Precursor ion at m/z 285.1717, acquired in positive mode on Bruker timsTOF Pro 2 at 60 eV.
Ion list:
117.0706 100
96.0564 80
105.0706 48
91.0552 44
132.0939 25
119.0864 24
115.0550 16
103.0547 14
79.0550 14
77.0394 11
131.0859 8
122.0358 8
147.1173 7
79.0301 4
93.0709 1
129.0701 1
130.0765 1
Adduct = [M+H]+
Neutral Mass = 284.1637
Candidate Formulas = C8H22ClFN8 (+1.5 ppm), C16H20N4O (+2.5 ppm), C14H25N2O2P (-3.3 ppm), C11H26FN2O3P (-7.3 ppm), C9H17FN10 (+7.9 ppm); 16 CHNOPSFCl formulas within 10 ppm
Formula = C16H20N4O
Fragments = 132.0939 C10H12+; 117.0706 C9H9+; 105.0706 C8H9+; 96.0564 C4H6N3+; 91.0552 C7H7+
Smiles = CC(C)c1ccc(C(C)NC(=O)Nc2cccnn2)cc1
